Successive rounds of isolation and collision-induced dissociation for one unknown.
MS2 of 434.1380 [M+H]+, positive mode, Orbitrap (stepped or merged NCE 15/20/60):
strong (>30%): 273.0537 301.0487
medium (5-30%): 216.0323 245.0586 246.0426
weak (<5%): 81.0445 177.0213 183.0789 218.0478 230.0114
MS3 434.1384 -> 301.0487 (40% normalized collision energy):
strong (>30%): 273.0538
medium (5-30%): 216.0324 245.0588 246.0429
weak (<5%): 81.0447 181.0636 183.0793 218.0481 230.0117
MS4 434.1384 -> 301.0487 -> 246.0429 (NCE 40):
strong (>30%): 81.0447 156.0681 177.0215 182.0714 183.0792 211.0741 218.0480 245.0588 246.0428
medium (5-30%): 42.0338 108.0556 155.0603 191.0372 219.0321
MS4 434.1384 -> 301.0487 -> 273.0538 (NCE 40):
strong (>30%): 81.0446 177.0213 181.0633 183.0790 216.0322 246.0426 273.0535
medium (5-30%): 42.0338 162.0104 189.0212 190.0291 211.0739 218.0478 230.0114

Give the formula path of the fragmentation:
C23H21ClN5O2+ -(C9H11N)-> C14H10ClN4O2+ -(C2HNO)-> C12H9ClN3O+
C23H21ClN5O2+ -(C9H11N)-> C14H10ClN4O2+ -(CO)-> C13H10ClN4O+
FORMULA	C23H20ClN5O2
SMILES	Cc1nn(CC(=O)N2CCCc3ccccc32)c(=O)c2c1cnn2-c1cccc(Cl)c1
